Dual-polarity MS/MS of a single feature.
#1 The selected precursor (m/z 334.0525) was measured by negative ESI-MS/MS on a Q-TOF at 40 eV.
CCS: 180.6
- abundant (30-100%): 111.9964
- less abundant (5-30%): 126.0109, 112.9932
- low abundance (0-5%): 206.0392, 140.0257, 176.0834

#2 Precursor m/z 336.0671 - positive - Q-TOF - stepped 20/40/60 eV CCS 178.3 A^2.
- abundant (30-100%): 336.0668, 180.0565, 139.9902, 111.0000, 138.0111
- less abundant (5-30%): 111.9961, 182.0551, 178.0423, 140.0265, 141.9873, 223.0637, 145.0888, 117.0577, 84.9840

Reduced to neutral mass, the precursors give 335.0598 from 334.0525 as [M-H]-; 335.0598 from 336.0671 as [M+H]+.
1. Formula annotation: C16H15Cl2N3O
2. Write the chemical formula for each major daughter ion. from the [M-H]- precursor, 126.0109 C6H5ClN-, 111.9964 C5H3ClN-
3. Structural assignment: O=C(NC1CCN(c2cccc(Cl)c2)C1)c1ccncc1Cl
4. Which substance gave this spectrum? 3-chloro-N-[1-(3-chlorophenyl)pyrrolidin-3-yl]pyridine-4-carboxamide
